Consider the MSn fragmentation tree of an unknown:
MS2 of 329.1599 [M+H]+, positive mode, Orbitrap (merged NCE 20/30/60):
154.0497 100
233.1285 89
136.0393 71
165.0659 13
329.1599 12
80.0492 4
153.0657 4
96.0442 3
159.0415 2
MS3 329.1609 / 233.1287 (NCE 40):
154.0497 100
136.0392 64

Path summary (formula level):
C17H21N4O3+, minus C4H4N2O gives C13H17N2O2+
1. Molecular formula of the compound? C17H20N4O3
2. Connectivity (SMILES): n1cccnc1OCC1CCN(C(=O)c2cccn(C)c2=O)CC1
